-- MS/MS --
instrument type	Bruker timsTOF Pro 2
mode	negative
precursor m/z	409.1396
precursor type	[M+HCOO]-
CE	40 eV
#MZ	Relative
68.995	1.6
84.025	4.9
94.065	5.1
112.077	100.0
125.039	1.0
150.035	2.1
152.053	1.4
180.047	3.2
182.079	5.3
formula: C16H20F4N2O3
smiles: CC1(C)CN(C(=O)NCc2ccc(CO)c(F)c2)CC(C(F)(F)F)O1
